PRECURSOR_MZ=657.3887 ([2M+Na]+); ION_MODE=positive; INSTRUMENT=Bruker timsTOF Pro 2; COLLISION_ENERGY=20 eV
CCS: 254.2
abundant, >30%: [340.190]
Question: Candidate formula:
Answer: C19H27NO3
Question: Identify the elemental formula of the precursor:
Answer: C38H54N2NaO6+
